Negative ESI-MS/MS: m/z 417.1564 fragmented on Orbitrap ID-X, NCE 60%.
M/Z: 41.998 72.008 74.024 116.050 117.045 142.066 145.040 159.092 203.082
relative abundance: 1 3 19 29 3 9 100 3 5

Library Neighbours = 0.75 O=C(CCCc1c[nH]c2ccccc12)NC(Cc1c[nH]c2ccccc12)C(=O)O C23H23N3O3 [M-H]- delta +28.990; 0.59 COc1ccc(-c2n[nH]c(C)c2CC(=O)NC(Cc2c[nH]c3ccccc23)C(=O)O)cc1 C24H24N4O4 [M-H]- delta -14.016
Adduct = [M-H]-
Formula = C23H22N4O4
Smiles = O=C(CCCn1cnc2ccccc2c1=O)NC(Cc1c[nH]c2ccccc12)C(=O)O
